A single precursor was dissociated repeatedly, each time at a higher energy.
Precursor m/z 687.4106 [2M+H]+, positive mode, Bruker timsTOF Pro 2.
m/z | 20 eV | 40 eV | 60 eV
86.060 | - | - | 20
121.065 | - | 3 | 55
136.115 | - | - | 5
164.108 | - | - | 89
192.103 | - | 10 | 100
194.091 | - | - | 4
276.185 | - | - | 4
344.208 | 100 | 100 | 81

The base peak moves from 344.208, C18H26N5O2+, at the lowest energy to 192.103, C11H14NO2+, at the highest.
- Base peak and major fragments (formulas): 344.208 C18H26N5O2+, 192.103 C11H14NO2+, 164.108 C10H14NO+, 121.065 C8H9O+, 86.060 C4H8NO+
- What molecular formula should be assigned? C18H25N5O2
- Putative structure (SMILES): Cc1nnc2n1CC(NCc1ccccc1OCC(=O)N(C)C)CC2
- Identified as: N,N-dimethyl-2-{2-[({3-methyl-5H,6H,7H,8H-[1,2,4]triazolo[4,3-a]pyridin-6-yl}amino)methyl]phenoxy}acetamide
